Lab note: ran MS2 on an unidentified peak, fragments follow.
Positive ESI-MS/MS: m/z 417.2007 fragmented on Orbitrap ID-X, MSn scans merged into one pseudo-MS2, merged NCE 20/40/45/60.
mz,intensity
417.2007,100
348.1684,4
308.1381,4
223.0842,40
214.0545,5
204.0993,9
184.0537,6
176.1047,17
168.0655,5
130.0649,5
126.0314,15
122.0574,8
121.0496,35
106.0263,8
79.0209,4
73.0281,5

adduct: [M+Na]+
formula: C21H26N6O2
smiles: O=C(CCC(=O)N1CCC(c2ccccc2)=N1)N1CCCC(Cn2ccnn2)C1
